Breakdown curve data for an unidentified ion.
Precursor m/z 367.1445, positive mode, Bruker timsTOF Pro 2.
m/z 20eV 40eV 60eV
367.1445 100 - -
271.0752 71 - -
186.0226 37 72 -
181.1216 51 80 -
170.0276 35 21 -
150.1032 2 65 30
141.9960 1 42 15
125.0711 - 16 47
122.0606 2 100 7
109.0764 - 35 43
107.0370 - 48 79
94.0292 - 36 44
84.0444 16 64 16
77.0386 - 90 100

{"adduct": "[M+H]+", "fragments": "271.0752 C11H15N2O4S+; 186.0226 C7H8NO3S+; 170.0276 C7H8NO2S+; 150.1032 C8H12N3+; 141.9960 C5H4NO2S+; 125.0711 C6H9N2O+; 122.0606 C7H8NO+; 109.0764 C6H9N2+", "formula": "C16H22N4O4S", "smiles": "CCOc1ccc(S(=O)(=O)NC2CCOC2c2cnn(CC)c2)cn1"}
